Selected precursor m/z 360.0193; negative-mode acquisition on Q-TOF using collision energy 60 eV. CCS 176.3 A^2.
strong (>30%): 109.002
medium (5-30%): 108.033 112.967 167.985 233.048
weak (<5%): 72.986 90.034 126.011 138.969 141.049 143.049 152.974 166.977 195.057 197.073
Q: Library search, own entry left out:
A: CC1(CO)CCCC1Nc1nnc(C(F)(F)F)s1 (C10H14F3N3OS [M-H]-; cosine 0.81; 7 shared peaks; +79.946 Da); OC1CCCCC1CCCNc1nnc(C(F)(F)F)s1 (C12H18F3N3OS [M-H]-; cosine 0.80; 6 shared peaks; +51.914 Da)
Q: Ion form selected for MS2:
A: [M-H]-
Q: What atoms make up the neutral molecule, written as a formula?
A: C14H11ClF3N3OS
Q: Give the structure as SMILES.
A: O=C(Nc1nnc(C(F)(F)F)s1)C1(Cc2ccccc2Cl)CC1
